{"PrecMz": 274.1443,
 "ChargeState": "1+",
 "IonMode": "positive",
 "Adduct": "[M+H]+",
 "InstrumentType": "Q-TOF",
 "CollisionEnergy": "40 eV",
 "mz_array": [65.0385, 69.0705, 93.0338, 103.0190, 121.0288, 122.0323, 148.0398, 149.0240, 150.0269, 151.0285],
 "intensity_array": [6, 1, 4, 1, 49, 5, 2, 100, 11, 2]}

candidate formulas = C16H19NO3 (+1.9 ppm), C13H20FNO4 (-2.2 ppm), C11H20ClN5O (+5.1 ppm), C9H16FN7O2 (+7.6 ppm); 13 CHNOPSFCl formulas within 10 ppm
formula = C16H19NO3
fragments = 149.0240 C8H5O3+; 121.0288 C7H5O2+; 93.0338 C6H5O+; 65.0385 C5H5+
smiles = C1(N(CC=C)C(=O)c2cccc(C(=O)O)c2)CCCC1
